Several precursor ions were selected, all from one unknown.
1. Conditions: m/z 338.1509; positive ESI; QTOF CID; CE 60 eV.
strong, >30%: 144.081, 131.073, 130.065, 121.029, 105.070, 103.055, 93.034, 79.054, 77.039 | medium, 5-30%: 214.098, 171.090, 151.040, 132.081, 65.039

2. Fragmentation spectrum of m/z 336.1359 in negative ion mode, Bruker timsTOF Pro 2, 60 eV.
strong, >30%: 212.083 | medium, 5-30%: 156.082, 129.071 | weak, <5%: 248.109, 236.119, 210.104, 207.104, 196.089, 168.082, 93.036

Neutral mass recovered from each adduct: 337.1436 from 338.1509 as [M+H]+, 337.1432 from 336.1359 as [M-H]-.
formula	C19H19N3O3
fragments	from the [M-H]- precursor, 212.083 C12H10N3O-, 156.082 C11H10N-, 93.036 C6H5O-
smiles	Cc1cc(C)cc(-c2cc(NC(=O)c3occ4c3CCOC4)[nH]n2)c1
